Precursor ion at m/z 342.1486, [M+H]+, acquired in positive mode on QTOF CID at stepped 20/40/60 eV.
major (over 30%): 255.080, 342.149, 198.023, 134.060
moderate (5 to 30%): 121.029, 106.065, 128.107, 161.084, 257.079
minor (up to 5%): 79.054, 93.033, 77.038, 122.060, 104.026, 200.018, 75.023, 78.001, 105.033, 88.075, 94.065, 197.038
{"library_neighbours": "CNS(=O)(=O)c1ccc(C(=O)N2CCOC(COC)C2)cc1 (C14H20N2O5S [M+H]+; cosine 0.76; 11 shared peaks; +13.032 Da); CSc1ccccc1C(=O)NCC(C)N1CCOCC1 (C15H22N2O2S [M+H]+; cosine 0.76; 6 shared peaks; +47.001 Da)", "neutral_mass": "341.1409", "candidate_formulas": "C15H23N3O4S (+1.2 ppm), C12H24FN3O5S (-2.2 ppm), C14H25ClFNO5 (+2.3 ppm), C11H23N3O9 (-6.2 ppm), C11H25ClN5O3P (+8.7 ppm); 52 CHNOPSFCl formulas within 10 ppm", "formula": "C15H23N3O4S", "fragments": "255.080 C11H15N2O3S+; 198.023 C8H8NO3S+; 161.084 C10H11NO+; 128.107 C7H14NO+; 122.060 C7H8NO+; 93.033 C6H5O+; 79.054 C6H7+; 77.038 C6H5+", "neutral_losses": "C4H9NO (morpholine) to 255.080", "smiles": "CNS(=O)(=O)c1ccc(C(=O)NC(C)CN2CCOCC2)cc1"}
